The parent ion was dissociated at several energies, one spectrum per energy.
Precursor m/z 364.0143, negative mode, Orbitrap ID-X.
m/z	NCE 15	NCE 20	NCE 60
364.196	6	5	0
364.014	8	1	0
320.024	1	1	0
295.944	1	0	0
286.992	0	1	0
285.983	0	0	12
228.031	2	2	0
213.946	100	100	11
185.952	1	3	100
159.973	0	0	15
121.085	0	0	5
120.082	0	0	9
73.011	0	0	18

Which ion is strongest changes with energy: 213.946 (C8H2Cl2NO2-) at the low end, 185.952 (C7H2Cl2NO-) at the high end.
Adduct: [M-H]-
Formula: C17H13Cl2NO4
Smiles: COc1ccc(C(=O)CC2(O)C(=O)Nc3c(Cl)ccc(Cl)c32)cc1
Name: YK-4-279
